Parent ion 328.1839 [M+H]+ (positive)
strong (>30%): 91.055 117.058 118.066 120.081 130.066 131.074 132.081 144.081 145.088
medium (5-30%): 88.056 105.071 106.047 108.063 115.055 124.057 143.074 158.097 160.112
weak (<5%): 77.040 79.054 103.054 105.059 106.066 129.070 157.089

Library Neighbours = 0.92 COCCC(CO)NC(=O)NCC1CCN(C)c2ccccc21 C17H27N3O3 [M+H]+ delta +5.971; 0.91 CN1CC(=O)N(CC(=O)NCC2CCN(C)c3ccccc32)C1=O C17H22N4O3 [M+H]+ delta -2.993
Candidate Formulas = C16H23F2N3O2 (+2.4 ppm), C18H30ClNS (-6.5 ppm), C9H20F3N9O (+7.1 ppm); 30 CHNOPSFCl formulas within 10 ppm
Formula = C16H23F2N3O2
Smiles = CN1CCC(CNC(=O)N(CCO)CC(F)F)c2ccccc21
Instrument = Bruker timsTOF Pro 2
Collision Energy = 60 eV
Ccs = 167.1
